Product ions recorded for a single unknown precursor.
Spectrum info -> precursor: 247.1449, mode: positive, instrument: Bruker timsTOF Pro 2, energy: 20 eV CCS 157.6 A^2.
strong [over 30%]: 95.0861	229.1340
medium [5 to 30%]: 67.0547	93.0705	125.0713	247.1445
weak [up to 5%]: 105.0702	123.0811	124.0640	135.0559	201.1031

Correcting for [M+H]+, the parent compound comes out at 247.1449 - 1.0073 = 246.1376 Da.
With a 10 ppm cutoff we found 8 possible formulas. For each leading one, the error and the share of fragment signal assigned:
C11H19FN2O3 -1.4 ppm, 77%
C14H18N2O2 +3.2 ppm, 100%
C9H19ClN6 +6.7 ppm, 73%
C7H15FN8O +9.5 ppm, 78%
Fragment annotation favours C14H18N2O2, with a +3.2 ppm error and RDBE of 7.
What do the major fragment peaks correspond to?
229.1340 C14H17N2O+, loss of water (H2O)
201.1031 C12H13N2O+, loss of C2H6O
135.0559 C7H7N2O+, loss of C7H12O
125.0713 C6H9N2O+, loss of C8H10O
95.0861 C7H11+, loss of C7H8N2O2
93.0705 C7H9+, loss of C7H10N2O2
67.0547 C5H7+, loss of C9H12N2O2
Parts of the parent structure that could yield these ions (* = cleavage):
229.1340 *c1nc(C)ccc1NC(=O)C1(CC=C)CCC1
201.1031 *CC1(C(=O)Nc2ccc(C)nc2*)CCC1
135.0559 *C(=O)Nc1ccc(C)nc1*
125.0713 *Nc1ccc(C)nc1O
The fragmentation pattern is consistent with C=CCC1(C(=O)Nc2ccc(C)nc2O)CCC1, formula C14H18N2O2.
